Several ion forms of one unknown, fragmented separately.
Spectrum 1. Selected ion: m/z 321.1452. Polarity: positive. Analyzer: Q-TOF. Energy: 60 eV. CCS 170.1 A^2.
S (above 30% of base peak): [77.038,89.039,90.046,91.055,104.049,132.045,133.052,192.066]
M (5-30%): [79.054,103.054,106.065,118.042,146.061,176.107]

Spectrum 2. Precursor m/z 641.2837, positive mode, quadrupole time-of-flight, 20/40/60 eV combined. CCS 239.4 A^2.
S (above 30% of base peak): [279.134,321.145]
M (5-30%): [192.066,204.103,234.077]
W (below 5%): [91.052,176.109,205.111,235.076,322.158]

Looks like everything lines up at 320.1379 from 321.1452 as [M+H]+; 320.1382 from 641.2837 as [2M+H]+ neutral.
{"formula": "C16H20N2O5", "fragments": "from the [2M+H]+ precursor, 321.145 C16H21N2O5+; 279.134 C14H19N2O4+; 234.077 C12H12NO4+; 204.103 C12H14NO2+; 192.066 C10H10NO3+", "smiles": "CC(=O)OCC(=O)NCc1ccc(C(=O)N2CCOCC2)cc1"}
